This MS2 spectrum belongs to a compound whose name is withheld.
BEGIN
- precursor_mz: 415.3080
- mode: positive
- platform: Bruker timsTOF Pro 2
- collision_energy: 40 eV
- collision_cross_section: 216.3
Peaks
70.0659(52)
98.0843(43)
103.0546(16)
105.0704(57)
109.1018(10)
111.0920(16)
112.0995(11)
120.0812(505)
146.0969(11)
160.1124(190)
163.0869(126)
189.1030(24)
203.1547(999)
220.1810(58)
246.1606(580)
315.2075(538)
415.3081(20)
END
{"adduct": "[M+H]+", "formula": "C24H38N4O2", "smiles": "CN1CCN(CC(NC(=O)NC2CCC3(CCOCC3)CC2)c2ccccc2)CC1"}
